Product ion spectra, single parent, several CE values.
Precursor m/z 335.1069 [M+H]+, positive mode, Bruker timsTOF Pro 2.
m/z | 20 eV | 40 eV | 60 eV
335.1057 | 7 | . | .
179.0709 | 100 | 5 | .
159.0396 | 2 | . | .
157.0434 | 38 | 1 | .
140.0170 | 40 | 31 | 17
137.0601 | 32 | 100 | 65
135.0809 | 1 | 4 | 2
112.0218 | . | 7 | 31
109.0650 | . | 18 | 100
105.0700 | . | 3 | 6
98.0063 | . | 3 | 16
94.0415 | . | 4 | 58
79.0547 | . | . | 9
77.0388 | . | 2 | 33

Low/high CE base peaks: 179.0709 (C10H11O3+) / 109.0650 (C7H9O+).
Top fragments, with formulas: 179.0709 C10H11O3+; 157.0434 C6H9N2OS+; 140.0170 C6H6NOS+; 137.0601 C8H9O2+; 112.0218 C5H6NS+; 109.0650 C7H9O+; 98.0063 C4H4NS+; 94.0415 C6H6O+. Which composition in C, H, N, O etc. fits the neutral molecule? C16H18N2O4S. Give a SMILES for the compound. COc1ccc(C(CC(=O)O)NC(=O)CCc2nccs2)cc1.
